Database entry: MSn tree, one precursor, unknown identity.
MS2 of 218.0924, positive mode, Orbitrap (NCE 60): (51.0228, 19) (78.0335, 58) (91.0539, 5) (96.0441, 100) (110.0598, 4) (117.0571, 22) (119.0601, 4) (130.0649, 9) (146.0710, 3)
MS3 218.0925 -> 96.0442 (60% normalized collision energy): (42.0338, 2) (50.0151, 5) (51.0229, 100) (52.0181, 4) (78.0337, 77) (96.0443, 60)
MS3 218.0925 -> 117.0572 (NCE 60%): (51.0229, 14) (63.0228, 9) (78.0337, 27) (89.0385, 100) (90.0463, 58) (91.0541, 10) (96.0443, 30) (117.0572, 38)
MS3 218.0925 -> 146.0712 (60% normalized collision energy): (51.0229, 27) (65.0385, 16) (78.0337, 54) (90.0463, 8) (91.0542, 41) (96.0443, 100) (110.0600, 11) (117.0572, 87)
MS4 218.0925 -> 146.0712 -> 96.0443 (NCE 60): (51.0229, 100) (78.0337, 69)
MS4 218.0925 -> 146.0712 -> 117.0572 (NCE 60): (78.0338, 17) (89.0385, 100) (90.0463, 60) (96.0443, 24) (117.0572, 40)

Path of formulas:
C11H12N3O2+ -(C3H4O2)-> C8H8N3+ -(HN2)-> C8H7N+
Q: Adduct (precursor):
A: [M+H]+
Q: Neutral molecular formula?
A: C11H11N3O2
Q: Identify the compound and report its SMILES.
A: CCc1c(C(=O)O)cnn1-c1ccccn1
